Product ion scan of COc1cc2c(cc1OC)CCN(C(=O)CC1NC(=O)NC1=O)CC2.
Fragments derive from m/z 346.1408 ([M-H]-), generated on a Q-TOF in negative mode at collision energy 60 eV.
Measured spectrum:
strong (>30%): 147.0460
medium (5-30%): 96.0087 146.0377 202.0855
weak (<5%): 97.0036 135.0452 174.0594
